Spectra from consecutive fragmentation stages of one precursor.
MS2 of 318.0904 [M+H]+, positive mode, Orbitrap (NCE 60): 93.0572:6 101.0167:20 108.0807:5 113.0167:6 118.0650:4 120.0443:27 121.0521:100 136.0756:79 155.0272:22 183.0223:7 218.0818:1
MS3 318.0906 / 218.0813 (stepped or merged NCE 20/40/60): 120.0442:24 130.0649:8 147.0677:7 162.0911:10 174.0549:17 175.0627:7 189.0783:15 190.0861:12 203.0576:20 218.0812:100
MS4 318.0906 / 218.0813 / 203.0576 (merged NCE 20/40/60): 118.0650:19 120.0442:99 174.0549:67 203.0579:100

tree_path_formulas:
C15H16N3O3S+, minus C3H4N2S gives C12H12NO3+, minus CH3 gives C11H9NO3+
formula: C15H15N3O3S
smiles: COc1ccccc1N1CC(C(=O)Nc2nccs2)CC1=O
